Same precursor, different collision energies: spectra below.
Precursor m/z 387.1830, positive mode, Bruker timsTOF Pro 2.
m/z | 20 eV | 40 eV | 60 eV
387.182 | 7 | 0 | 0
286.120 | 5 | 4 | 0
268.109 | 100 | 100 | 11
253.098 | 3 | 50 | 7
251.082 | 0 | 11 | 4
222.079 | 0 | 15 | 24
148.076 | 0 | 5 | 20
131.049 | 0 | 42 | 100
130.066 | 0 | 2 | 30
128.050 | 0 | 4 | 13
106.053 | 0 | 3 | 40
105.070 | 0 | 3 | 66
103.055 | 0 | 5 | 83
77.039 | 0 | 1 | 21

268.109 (C15H14N3O2+) dominates at low energy and 131.049 (C9H7O+) at high energy.
{"adduct": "[M+H]+", "formula": "C23H22N4O2", "smiles": "NC(=O)c1cccc(CCNc2ccc(C(=O)N3CCc4ccccc43)cn2)c1", "name": "3-(2-{[5-(2,3-dihydro-1H-indole-1-carbonyl)pyridin-2-yl]amino}ethyl)benzamide"}
